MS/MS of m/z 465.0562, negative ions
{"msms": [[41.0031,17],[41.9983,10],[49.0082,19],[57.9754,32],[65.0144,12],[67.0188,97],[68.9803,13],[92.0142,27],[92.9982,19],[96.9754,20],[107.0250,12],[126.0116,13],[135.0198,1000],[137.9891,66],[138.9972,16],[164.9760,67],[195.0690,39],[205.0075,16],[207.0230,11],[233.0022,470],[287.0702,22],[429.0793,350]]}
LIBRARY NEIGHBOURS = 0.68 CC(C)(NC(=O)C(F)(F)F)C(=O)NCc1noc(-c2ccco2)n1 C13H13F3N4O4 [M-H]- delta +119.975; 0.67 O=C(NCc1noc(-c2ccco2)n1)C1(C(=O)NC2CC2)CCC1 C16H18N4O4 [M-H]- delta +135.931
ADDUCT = [M+Cl]-
NEUTRAL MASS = 430.0866
FORMULA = C20H19ClN4O3S
GROUPS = amide, aniline nitrogen, benzene ring, piperazine, furan, thiazole, aryl chloride
SMILES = O=C(Nc1nc(CC(=O)N2CCN(c3cccc(Cl)c3)CC2)cs1)c1ccco1
INSTRUMENT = Orbitrap ID-X, MSn scans merged into one pseudo-MS2
COLLISION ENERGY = stepped or merged NCE 15/20/40/60
